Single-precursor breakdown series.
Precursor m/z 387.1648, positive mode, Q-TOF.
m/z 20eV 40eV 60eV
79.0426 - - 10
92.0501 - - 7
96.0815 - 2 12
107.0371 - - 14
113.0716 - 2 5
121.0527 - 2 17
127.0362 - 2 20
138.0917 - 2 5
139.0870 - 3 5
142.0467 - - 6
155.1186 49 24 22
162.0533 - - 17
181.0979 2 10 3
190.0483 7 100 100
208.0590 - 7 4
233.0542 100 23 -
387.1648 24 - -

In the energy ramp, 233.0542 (C9H8F3N2O2+) starts as the base peak and 190.0483 (C8H7F3NO+) ends as it.
- Name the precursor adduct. [M+H]+
- Formula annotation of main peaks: 233.0542 C9H8F3N2O2+, 190.0483 C8H7F3NO+, 162.0533 C7H7F3N+, 155.1186 C8H15N2O+, 96.0815 C6H10N+
- Molecular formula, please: C17H21F3N4O3
- Resolved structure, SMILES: O=C1CC2(CCN(C(=O)NCc3cccc(OCC(F)(F)F)n3)CC2)CN1
- Name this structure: 3-oxo-N-{[6-(2,2,2-trifluoroethoxy)pyridin-2-yl]methyl}-2,8-diazaspiro[4.5]decane-8-carboxamide
